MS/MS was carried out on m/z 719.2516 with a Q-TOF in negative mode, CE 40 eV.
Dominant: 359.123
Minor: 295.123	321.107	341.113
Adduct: [2M-H]-
Formula: C16H19F3N2O4
Rdbe: 7
